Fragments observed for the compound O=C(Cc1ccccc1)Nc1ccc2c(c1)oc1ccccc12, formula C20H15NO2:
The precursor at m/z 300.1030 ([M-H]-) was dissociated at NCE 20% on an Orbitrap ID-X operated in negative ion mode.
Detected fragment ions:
m/z	300.1030	91.0547	182.0606	111.0247	117.0340
INTENSITY	100	38	4	4	2
